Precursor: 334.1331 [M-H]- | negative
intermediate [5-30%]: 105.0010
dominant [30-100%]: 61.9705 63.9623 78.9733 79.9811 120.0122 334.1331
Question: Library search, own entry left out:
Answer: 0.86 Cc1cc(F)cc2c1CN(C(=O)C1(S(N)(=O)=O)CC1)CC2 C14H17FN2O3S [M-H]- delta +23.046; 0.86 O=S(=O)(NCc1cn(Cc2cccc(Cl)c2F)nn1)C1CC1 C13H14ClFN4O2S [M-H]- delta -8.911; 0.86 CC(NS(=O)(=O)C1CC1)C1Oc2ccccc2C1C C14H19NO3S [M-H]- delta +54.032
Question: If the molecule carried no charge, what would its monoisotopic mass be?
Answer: 335.1416
Question: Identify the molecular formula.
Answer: C15H21N5O2S
Question: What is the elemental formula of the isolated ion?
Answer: C15H20N5O2S-
Question: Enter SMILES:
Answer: Cn1c(N2CCCC(NS(=O)(=O)C3CC3)C2)nc2cccnc21
Question: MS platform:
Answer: Orbitrap ID-X, MSn scans merged into one pseudo-MS2
Question: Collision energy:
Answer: stepped or merged NCE 20/40/45/60
